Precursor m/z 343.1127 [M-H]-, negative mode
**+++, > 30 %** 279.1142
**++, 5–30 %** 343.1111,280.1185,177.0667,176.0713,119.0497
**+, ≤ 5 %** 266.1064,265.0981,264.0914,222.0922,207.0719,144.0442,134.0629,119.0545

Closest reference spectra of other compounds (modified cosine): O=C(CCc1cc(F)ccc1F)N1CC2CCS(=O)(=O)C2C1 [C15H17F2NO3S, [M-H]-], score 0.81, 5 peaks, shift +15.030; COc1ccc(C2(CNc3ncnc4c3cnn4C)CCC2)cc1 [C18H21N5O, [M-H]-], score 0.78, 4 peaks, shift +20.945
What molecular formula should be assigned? C18H20N2O3S
Give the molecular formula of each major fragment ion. 279.1142 C17H15N2O2-, 265.0981 C16H13N2O2-, 264.0914 C16H12N2O2-, 222.0922 C15H12NO-, 177.0667 C9H9N2O2-, 176.0713 C10H10NO2-, 119.0497 C8H7O-
Elucidated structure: C(C(NC(=O)c1cccc(C(=O)NC)c1)c1ccccc1)S(C)=O
Which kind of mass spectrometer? Bruker timsTOF Pro 2
Energy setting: stepped 20/40/60 eV
CCS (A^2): 188.7
